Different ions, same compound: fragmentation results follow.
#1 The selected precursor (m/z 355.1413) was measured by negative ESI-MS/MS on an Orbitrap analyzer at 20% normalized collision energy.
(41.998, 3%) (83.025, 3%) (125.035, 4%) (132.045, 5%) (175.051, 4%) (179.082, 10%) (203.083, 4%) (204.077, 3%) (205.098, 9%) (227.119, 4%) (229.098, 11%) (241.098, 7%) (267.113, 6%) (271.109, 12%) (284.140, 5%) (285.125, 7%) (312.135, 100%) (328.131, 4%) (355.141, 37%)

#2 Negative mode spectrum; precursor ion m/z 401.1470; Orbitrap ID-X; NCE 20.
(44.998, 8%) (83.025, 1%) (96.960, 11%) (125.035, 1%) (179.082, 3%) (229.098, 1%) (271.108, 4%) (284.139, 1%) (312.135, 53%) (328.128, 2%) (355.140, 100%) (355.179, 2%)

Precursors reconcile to 356.1486 from 355.1413 as [M-H]-; 356.1488 from 401.1470 as [M+HCOO]-.
Top-ranked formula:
C18H20N4O4
Peak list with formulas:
from the [M-H]- precursor, 312.135 C17H18N3O3-, 229.098 C13H13N2O2-, 205.098 C11H13N2O2-, 179.082 C9H11N2O2-, 132.045 C8H6NO-
Q: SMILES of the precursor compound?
CC(C)c1cc(C(=O)N2CC3CC2C3c2ocnc2C(N)=O)cc(=O)[nH]1
